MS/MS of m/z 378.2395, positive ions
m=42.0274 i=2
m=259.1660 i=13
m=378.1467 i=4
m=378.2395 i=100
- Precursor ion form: [M+H]+
- Monoisotopic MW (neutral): 377.2328
- What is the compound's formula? C21H27N7
- Composition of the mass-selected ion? C21H28N7+
- Which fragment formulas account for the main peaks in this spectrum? 259.1660 C13H19N6+
- Give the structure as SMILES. Cn1ncc2c(N3CCCCC3)nc(N3CCN(c4ccccc4)CC3)nc21
- Which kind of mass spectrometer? Orbitrap ID-X
- Which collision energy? NCE 20
